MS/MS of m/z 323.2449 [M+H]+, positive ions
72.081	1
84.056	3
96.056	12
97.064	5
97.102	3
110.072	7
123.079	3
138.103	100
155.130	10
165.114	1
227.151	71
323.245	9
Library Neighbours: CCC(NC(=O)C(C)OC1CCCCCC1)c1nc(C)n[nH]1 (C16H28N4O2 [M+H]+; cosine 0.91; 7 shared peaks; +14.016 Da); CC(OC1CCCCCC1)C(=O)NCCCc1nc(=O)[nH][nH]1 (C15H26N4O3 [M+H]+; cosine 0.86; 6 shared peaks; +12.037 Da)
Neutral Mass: 322.2369
Candidate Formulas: C10H30N10S (+0.2 ppm), C17H30N4O2 (+2.3 ppm), C12H28F2N8 (-8.9 ppm); 11 CHNOPSFCl formulas within 10 ppm
Formula: C17H30N4O2
Precursor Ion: C17H31N4O2+
Rdbe: 5
Smiles: Cc1nnc(C(NC(=O)C(C)OC2CCCCCC2)C(C)C)[nH]1
Instrument: Bruker timsTOF Pro 2
Collision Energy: 20/40/60 eV combined
Ccs: 186.4
